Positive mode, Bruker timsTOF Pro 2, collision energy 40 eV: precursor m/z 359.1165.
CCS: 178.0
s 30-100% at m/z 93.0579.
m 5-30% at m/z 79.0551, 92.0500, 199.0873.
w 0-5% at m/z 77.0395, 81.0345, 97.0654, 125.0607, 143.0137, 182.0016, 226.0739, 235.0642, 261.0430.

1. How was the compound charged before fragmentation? [M+H]+
2. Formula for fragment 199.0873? C12H11N2O+
3. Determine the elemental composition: C19H19ClN2O3
4. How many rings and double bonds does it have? 11
5. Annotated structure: O=C(Nc1ccc(OCc2cccnc2)c(Cl)c1)C1CC2CCC1O2
